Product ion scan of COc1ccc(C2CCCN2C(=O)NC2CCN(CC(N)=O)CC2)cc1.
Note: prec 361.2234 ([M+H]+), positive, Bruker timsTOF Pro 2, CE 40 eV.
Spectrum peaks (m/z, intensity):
S (above 30% of base peak): 161.097	139.087	184.109
M (5-30%): 135.044	204.102	96.081	141.103	119.050	146.073	91.054	121.065
W (below 5%): 178.123	129.071	107.049	87.055	176.108	84.081	133.066	159.081
CCS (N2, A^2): 190.1
